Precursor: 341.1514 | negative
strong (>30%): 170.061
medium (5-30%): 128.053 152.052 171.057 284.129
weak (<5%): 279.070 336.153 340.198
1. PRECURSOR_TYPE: [M-H]-
2. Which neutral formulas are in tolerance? C19H22N2O4 (+2.1 ppm), C14H31ClN2OS2 (+6.0 ppm), C10H21F3N8S (+7.2 ppm); 57 CHNOPSFCl formulas within 10 ppm
3. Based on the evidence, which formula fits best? C19H22N2O4
4. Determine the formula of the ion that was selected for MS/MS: C19H21N2O4-
5. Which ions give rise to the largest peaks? 284.129 C17H18NO3-, 171.057 C10H7N2O-, 170.061 C11H8NO-, 152.052 C11H6N-, 128.053 C9H6N-
6. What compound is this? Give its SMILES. c1ccc2c(c1)-c1onc(C(=O)NC3(CCO)CCOCC3)c1CC2
7. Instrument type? Bruker timsTOF Pro 2
8. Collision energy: 20/40/60 eV combined
9. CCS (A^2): 190.4
